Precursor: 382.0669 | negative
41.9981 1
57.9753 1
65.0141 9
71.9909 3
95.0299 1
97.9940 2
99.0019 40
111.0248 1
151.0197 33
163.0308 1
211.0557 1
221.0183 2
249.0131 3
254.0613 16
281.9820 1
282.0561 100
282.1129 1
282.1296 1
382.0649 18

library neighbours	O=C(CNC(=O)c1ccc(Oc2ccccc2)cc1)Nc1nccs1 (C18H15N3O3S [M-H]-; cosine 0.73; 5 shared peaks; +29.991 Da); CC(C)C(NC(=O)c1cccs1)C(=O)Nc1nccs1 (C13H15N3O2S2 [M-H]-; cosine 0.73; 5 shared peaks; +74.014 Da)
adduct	[M-H]-
candidate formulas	C11H16ClF2N7O2S (-0.3 ppm), C19H14FN3O3S (+0.5 ppm), C21H18ClNO2S (-1.3 ppm), C10H23ClNO10P (-1.7 ppm), C14H9F4N7O2 (-3.2 ppm); 84 CHNOPSFCl formulas within 5 ppm
formula	C19H14FN3O3S
rdbe	14
class	Isoindolines
smiles	N1(C(C(=O)Nc2nccs2)c2cc(F)ccc2O)Cc2ccccc2C1=O
instrument	Orbitrap ID-X
collision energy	NCE 15/20/60 merged
